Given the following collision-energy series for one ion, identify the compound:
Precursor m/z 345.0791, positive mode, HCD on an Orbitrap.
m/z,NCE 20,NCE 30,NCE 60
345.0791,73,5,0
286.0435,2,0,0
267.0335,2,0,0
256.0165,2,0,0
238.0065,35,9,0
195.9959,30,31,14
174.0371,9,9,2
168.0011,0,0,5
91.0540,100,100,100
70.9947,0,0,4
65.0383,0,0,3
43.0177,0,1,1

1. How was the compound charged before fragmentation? [M+H]+
2. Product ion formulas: 238.0065 C11H6ClFNO2+, 195.9959 C9H4ClFNO+, 91.0540 C7H7+
3. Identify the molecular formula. C18H14ClFN2O2
4. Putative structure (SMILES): Cc1onc(-c2c(F)cccc2Cl)c1C(=O)NCc1ccccc1
